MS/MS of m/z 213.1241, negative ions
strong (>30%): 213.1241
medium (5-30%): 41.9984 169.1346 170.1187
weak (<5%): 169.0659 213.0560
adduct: [M-H]-
neutral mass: 214.1317
formula: C10H18N2O3
precursor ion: C10H17N2O3-
neutral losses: CHNO (isocyanic acid) to 170.1187, CO2 (carbon dioxide) to 169.1346
class: Fatty Acyls / Fatty acids and conjugates
np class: Alkaloids / Histidine alkaloids
smiles: C(CCCC(=O)O)CC1NC(=O)NC1C
name: d-Desthiobiotin
reported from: Escherichia coli
instrument: Orbitrap ID-X
collision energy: 20% (normalized)
